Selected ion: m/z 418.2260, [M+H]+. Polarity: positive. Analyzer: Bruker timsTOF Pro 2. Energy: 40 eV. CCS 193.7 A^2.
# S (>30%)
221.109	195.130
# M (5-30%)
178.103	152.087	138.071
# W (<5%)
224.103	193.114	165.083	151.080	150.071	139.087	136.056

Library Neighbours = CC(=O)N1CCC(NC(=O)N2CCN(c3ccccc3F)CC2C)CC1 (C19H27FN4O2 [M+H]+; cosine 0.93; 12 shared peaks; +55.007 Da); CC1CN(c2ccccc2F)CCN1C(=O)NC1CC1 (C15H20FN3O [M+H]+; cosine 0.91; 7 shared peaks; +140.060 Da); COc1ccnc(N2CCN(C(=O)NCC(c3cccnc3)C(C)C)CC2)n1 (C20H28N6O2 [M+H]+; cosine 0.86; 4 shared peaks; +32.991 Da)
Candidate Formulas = C21H28FN5O3 (+2.6 ppm), C16H29ClFN9O (+4.7 ppm), C24H27N5O2 (+5.4 ppm); 84 CHNOPSFCl formulas within 10 ppm
Formula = C21H28FN5O3
Fragments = 221.109 C12H14FN2O+; 195.130 C11H16FN2+; 178.103 C11H13FN+; 165.083 C9H10FN2+; 152.087 C9H11FN+; 138.071 C8H9FN+
Smiles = CC1CN(c2cccc(F)c2)CCN1C(=O)NCC1CCCC12NC(=O)N(C)C2=O
